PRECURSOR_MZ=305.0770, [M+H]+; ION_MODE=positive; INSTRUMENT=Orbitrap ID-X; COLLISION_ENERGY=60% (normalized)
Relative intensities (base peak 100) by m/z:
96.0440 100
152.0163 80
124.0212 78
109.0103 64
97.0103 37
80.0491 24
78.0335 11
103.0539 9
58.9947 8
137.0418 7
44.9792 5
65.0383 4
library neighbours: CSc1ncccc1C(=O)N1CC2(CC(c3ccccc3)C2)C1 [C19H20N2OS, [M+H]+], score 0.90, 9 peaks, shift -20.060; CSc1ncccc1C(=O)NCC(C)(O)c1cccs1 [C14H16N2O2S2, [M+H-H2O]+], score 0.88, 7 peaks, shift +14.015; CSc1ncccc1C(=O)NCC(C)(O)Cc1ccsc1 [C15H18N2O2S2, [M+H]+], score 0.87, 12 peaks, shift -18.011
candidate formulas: C15H16N2OS2 (-2.2 ppm), C8H13FN8S2 (+2.8 ppm), C15H8N6O2 (-3.8 ppm); 35 CHNOPSFCl formulas within 5 ppm
formula: C15H16N2OS2
groups: amide, thioether, pyridine, thiophene
smiles: c1(C2(CNC(=O)c3cccnc3SC)CC2)ccsc1
name: 2-(methylsulfanyl)-N-{[1-(thiophen-3-yl)cyclopropyl]methyl}pyridine-3-carboxamide
